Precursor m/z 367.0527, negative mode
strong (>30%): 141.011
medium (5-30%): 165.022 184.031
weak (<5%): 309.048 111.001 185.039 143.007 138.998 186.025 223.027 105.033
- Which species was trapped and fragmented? [M-H]-
- Formula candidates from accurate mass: C16H17ClN2O4S (+0.6 ppm), C9H20Cl2FN4O4P (+4.5 ppm), C9H17Cl2F3N6S (+9.6 ppm); 174 CHNOPSFCl formulas within 10 ppm
- Provide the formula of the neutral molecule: C16H17ClN2O4S
- Best-matching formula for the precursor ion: C16H16ClN2O4S-
- Structure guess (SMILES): CCOC(=O)c1sc(NC(=O)COc2ccc(Cl)cc2C)nc1C
- State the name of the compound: ethyl 2-[2-(4-chloro-2-methylphenoxy)acetamido]-4-methyl-1,3-thiazole-5-carboxylate
- Which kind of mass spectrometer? Bruker timsTOF Pro 2
- Energy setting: 40 eV
- CCS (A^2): 192.8
